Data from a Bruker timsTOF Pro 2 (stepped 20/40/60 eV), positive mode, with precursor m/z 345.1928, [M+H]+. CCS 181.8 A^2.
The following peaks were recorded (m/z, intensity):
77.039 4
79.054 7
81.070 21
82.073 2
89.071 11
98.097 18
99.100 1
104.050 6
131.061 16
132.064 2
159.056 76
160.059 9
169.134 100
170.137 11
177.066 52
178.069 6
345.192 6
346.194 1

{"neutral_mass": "344.1848", "precursor_ion": "C18H25N4O3+", "fragments": "177.066 C9H9N2O2+; 169.134 C9H17N2O+; 159.056 C9H7N2O+; 98.097 C6H12N+; 81.070 C6H9+", "formula": "C18H24N4O3", "rdbe": "9", "groups": "ester, urea, pyridine, imidazole", "smiles": "CCNC(=O)NC1CCC(OC(=O)c2cn3ccc(C)cc3n2)CC1"}
